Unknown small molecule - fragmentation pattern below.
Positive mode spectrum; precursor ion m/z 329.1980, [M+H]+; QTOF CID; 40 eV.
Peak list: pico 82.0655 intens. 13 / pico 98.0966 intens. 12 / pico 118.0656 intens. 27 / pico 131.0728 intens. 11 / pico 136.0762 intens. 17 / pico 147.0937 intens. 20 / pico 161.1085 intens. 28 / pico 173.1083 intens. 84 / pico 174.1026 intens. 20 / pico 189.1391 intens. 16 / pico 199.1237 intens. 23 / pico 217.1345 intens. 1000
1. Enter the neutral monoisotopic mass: 328.1899
2. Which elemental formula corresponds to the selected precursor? C18H25N4O2+
3. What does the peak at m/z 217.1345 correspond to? C13H17N2O+
4. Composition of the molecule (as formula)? C18H24N4O2
5. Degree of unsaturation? 9
6. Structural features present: lactam; aniline nitrogen; benzene ring
7. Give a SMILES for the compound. CC(C)c1noc(C(C)Nc2cccc(N3CCCCC3=O)c2)n1
